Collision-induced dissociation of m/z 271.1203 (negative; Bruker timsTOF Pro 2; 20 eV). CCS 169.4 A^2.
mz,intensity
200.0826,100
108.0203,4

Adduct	[M-H]-
Formula	C14H16N4O2
Smiles	Cc1ccc(C(=O)Nc2ccn(CCC(N)=O)n2)cc1
Name	N-[1-(2-carbamoylethyl)-1H-pyrazol-3-yl]-4-methylbenzamide
